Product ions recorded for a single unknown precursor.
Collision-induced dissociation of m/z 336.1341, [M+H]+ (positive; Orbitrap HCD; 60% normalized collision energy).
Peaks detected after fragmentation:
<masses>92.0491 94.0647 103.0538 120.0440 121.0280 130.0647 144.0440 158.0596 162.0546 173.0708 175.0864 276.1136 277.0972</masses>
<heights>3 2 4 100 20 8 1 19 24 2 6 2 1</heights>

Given [M+H]+, one obtains M = 336.1341 - 1.0073 = 335.1268 Da.
27 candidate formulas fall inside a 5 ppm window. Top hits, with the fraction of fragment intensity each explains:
C19H17N3O3 -0.5 ppm, 100%
C9H15F2N9O3 +0.7 ppm, 99%
C13H18N7O2P +2.6 ppm, 100%
C16H18FN3O4 -3.9 ppm, 100%
C12H14FN9O2 +4.1 ppm, 99%
Parsimony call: C19H17N3O3 (-0.5 ppm, RDBE 13) beats C13H18N7O2P, which covers the fragments equally but needs more heteroatom kinds.
Formulas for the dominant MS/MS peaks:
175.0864 C10H11N2O+, loss of C9H7NO2
162.0546 C9H8NO2+, loss of C10H10N2O
158.0596 C10H8NO+, loss of C9H10N2O2
130.0647 C9H8N+, loss of C10H10N2O3
120.0440 C7H6NO+, loss of C12H12N2O2
Structural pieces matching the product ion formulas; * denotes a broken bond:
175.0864 *NCc1cncc(-c2ccco2)c1
162.0546 *C(=O)c1ccc(NC(C)=O)cc1
158.0596 *Cc1cncc(-c2ccco2)c1
Confirmed: C(C)(=O)Nc1ccc(C(=O)NCc2cncc(-c3ccco3)c2)cc1 (C19H17N3O3).
